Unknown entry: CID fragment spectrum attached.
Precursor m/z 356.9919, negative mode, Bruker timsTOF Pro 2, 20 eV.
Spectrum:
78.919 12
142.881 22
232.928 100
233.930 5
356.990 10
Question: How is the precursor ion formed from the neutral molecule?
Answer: [M-H]-
Question: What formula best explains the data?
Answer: C13H15BrN2O3S
Question: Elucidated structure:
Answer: CCc1onc(C)c1NS(=O)(=O)c1cc(C)ccc1Br
